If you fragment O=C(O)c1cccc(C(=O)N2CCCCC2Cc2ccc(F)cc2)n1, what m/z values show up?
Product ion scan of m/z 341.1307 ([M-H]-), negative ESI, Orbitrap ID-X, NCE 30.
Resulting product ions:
strong (>30%): 216.0830 218.0988
medium (5-30%): 109.0456 162.0360 184.0568 186.0724 297.1418 341.1320
weak (<5%): 121.0409 149.0406
